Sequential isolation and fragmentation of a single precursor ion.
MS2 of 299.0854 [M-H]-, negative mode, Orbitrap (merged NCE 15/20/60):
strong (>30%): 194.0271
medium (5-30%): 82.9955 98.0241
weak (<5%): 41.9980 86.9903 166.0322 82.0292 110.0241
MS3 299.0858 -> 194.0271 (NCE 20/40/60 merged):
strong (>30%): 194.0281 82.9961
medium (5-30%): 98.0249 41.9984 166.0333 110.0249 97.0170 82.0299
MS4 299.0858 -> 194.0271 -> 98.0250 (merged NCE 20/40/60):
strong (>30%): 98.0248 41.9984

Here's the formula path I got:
C16H15N2O2S- -(C7H7N)-> C9H8NO2S- -(C5H4S)-> C4H4NO2-
FORMULA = C16H16N2O2S
SMILES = O=C(NCc1cccs1)C1CC(=O)N(c2ccccc2)C1
